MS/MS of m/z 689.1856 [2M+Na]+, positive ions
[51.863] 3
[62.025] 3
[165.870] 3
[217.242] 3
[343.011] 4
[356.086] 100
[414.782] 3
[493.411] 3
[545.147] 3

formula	C15H16ClN5O2
precursor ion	C30H32Cl2N10NaO4+
smiles	Cc1c(NC(=O)C2CC(=O)N(c3ccc(Cl)cc3)C2)nnn1C
instrument	Bruker timsTOF Pro 2
collision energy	60 eV
ccs	240.1
